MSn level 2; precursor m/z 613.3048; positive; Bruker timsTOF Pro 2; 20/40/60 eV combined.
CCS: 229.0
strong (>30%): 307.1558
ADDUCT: [2M+H]+
FORMULA: C18H18N4O
FRAGMENTS: 307.1558 C18H19N4O+
